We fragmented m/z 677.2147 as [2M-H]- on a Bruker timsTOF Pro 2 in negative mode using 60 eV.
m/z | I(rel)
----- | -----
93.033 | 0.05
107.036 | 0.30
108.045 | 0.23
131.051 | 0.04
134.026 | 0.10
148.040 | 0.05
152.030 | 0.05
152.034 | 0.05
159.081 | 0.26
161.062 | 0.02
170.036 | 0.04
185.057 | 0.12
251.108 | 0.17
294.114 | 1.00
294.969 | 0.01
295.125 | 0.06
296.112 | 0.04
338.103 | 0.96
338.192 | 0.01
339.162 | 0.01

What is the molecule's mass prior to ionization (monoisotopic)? 339.1107. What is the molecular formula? C19H17NO5. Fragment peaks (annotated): 338.103 C19H16NO5-, 294.114 C18H16NO3-, 159.081 C11H11O-, 134.026 C7H4NO2-, 108.045 C6H6NO-. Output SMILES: O=C(O)c1cc(NC(=O)C2CC23CCOc2ccccc23)ccc1O. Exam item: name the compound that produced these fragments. 5-({2,3-dihydrospiro[1-benzopyran-4,1'-cyclopropan]-3'-yl}amido)-2-hydroxybenzoic acid.
